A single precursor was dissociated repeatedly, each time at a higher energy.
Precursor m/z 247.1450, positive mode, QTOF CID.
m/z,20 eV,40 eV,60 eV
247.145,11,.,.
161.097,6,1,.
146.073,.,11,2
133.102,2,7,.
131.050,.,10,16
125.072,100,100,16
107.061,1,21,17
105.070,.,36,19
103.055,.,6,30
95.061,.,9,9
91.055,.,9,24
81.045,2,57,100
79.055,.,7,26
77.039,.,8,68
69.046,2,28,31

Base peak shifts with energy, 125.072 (C6H9N2O+) first, then 81.045 (C4H5N2+) at the top of the ramp.
Adduct: [M+H]+
Formula: C14H18N2O2
Smiles: Cc1ccc(C)c(OCC(O)Cn2cccn2)c1
